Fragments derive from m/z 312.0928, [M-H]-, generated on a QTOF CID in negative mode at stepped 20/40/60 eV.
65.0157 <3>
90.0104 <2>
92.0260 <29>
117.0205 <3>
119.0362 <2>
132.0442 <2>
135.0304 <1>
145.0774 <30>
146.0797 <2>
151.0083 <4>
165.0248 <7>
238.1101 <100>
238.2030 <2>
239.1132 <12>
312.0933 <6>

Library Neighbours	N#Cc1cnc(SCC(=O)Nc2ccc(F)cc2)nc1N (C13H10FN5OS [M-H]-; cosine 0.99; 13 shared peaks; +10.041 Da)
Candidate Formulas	C16H21Cl2NO (+0.2 ppm), C15H15N5OS (+1.1 ppm), C11H18ClF2N3O3 (-1.3 ppm), C15H12FN5O2 (+8.2 ppm), C11H17F2NO7 (+8.8 ppm); 45 CHNOPSFCl formulas within 10 ppm
Formula	C15H15N5OS
Smiles	Cc1ccc(NC(=O)CSc2ncc(C#N)c(N)n2)cc1C
